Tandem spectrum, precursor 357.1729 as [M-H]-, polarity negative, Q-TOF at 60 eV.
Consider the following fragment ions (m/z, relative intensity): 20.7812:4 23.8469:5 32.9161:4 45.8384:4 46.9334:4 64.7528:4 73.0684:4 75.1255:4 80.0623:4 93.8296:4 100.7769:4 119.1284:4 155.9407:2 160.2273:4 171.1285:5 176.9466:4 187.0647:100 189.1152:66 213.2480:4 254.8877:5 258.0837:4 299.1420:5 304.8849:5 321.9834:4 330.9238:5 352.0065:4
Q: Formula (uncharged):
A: C19H23FN4O2
Q: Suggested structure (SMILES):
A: COCc1n[nH]c(C2CN(C(=O)c3ccc(F)c(C)c3)CC2C2CC2)n1
Q: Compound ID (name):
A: 5-[(3R,4R)-4-cyclopropyl-1-(4-fluoro-3-methylbenzoyl)pyrrolidin-3-yl]-3-(methoxymethyl)-1H-1,2,4-triazole
